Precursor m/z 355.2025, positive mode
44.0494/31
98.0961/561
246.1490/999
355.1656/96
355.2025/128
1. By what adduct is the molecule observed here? [M+H]+
2. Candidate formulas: C21H26N2O3 (+2.5 ppm), C18H30ClF3O (+4.2 ppm), C13H31ClN6OS (-4.6 ppm); 23 CHNOPSFCl formulas within 5 ppm
3. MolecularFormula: C21H26N2O3
4. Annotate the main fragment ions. 246.1490 C15H20NO2+; 98.0961 C6H12N+; 44.0494 C2H6N+
5. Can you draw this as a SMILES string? COc1ccccc1CC(=O)N1CCCC(COc2cccc(C)n2)C1
6. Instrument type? Orbitrap ID-X
7. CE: NCE 20
